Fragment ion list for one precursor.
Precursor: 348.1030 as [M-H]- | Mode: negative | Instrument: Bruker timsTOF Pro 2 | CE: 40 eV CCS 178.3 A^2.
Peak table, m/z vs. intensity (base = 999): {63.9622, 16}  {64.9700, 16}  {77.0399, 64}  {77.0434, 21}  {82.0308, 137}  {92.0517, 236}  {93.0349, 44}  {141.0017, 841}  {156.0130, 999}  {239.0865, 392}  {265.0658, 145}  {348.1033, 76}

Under [M-H]-, neutral M equals 348.1030 + 1.0073 = 349.1103 Da.
Formula: C16H19N3O4S, +1.9 ppm, RDBE 9 (one of 85 candidates at 10 ppm).
Annotated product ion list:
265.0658 C12H13N2O3S-, loss of C4H5NO
239.0865 C11H15N2O2S-, loss of C5H3NO2
156.0130 C6H6NO2S-, loss of C10H12N2O2
141.0017 C6H5O2S-, loss of C10H13N3O2
92.0517 C6H6N-, loss of C10H12N2O4S
Cleaved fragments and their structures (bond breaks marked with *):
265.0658 *C(=O)N1CCCC(NS(=O)(=O)c2ccccc2)C1
239.0865 *N1CCCC(NS(=O)(=O)c2ccccc2)C1
156.0130 *NS(=O)(=O)c1ccccc1
141.0017 *S(=O)(=O)c1ccccc1
The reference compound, Cc1cc(C(=O)N2CCCC(NS(=O)(=O)c3ccccc3)C2)on1, has the formula C16H19N3O4S.
